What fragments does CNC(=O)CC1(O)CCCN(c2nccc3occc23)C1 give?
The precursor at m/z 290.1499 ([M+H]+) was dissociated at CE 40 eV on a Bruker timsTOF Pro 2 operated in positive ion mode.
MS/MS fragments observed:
M (5-30%) at m/z 81.070 [C6H9+]; 110.060 [C6H8NO+]; 118.029 [C7H4NO+]; 134.048 [C7H6N2O+]; 135.055 [C7H7N2O+]; 138.092 [C8H12NO+]; 185.071 [C11H9N2O+]; 213.066 [C12H9N2O2+]; 217.098 [C12H13N2O2+]; 241.097 [C14H13N2O2+].
S (above 30% of base peak) at m/z 147.056 [C8H7N2O+]; 213.102 [C13H13N2O+].
CCS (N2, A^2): 161.4
